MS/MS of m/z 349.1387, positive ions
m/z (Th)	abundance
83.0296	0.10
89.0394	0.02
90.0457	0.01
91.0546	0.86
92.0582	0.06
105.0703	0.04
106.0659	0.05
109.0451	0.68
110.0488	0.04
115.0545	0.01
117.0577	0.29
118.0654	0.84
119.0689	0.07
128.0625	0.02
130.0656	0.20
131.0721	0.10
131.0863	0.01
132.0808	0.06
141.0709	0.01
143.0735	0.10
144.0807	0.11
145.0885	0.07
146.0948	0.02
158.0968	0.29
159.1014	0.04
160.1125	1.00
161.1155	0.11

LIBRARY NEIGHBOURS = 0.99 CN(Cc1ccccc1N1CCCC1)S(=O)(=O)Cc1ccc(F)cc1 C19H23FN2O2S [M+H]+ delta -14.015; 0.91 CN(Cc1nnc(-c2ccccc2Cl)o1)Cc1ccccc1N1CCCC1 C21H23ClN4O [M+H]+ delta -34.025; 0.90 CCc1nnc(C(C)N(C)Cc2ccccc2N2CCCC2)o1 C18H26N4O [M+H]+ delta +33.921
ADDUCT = [M+H]+
NEUTRAL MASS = 348.1308
CANDIDATE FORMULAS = C11H21N6O5P (+0.9 ppm), C18H21FN2O2S (+1.9 ppm), C16H26FO3PS (-2.9 ppm), C11H25ClN2O8 (+4.3 ppm), C20H19F3O2 (-6.6 ppm); 86 CHNOPSFCl formulas within 10 ppm
FORMULA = C18H21FN2O2S
PRECURSOR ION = C18H22FN2O2S+
FRAGMENTS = 160.1125 C11H14N+; 118.0654 C8H8N+; 91.0546 C7H7+
DIAGNOSTIC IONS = 109.0451 = fluorobenzyl; 91.0546 = benzyl/tropylium
SMILES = O=S(=O)(Cc1ccc(F)cc1)NCc1ccccc1N1CCCC1
INSTRUMENT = Bruker timsTOF Pro 2
COLLISION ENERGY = 60 eV
CCS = 177.5
